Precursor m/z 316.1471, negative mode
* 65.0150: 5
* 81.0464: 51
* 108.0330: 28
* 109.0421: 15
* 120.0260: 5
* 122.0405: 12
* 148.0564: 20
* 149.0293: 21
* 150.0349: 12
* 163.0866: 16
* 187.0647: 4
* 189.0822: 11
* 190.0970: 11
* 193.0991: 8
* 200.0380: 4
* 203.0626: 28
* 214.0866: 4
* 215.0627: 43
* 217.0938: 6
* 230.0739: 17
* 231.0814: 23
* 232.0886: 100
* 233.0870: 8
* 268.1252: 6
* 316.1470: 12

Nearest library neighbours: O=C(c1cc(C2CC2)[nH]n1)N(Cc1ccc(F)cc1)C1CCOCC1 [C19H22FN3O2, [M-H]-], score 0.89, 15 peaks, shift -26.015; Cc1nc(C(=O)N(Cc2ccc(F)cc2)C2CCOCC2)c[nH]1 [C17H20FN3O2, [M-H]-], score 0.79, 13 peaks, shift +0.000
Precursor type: [M-H]-
Possible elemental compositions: C10H20FN9S (-0.8 ppm), C17H20FN3O2 (+1.3 ppm), C14H24ClF4N (+3.3 ppm); 29 CHNOPSFCl formulas within 10 ppm
What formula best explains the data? C17H20FN3O2
Molecular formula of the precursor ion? C17H19FN3O2-
Formula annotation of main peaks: 215.0627 C12H8FN2O-, 203.0626 C11H8FN2O-, 81.0464 C4H5N2-
What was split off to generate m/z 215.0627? C5H11NO
Key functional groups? amide; benzene ring; pyrazole; aryl fluoride
Tentative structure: Cc1cc(C(=O)N(Cc2ccc(F)cc2)C2CCOCC2)[nH]n1
What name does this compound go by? N-[(4-fluorophenyl)methyl]-3-methyl-N-(oxan-4-yl)-1H-pyrazole-5-carboxamide
Instrument: Bruker timsTOF Pro 2
CE: 40 eV
CCS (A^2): 179.1
